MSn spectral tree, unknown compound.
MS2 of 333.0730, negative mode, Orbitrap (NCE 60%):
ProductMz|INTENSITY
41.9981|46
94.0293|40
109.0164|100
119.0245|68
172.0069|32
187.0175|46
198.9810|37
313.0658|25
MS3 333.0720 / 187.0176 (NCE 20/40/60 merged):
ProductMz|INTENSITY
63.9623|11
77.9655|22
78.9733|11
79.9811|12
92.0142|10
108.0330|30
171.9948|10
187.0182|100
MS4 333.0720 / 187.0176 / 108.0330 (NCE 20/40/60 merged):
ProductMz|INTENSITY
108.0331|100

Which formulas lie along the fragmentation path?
C13H15F2N2O4S-, minus C7H8F2O gives C6H7N2O3S-
Question: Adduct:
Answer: [M-H]-
Question: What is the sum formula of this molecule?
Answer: C13H16F2N2O4S
Question: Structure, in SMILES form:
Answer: COc1ccc(S(=O)(=O)NC(=O)C2CCC(F)(F)CC2)cn1
